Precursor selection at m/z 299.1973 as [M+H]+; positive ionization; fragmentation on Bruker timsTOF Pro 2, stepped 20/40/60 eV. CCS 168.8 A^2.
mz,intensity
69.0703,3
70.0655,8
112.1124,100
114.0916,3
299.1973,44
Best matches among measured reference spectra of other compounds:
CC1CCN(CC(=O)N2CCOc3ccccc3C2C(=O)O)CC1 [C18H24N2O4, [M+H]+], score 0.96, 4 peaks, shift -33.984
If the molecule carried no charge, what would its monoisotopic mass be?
298.1893
Q: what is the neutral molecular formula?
C15H26N2O4
The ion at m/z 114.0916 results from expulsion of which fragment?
C9H15NO3
What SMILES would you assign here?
C1(COC)(C(=O)O)CCCN1C(=O)CN1CCC(C)CC1
So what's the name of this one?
2-(methoxymethyl)-1-[2-(4-methylpiperidin-1-yl)acetyl]pyrrolidine-2-carboxylic acid
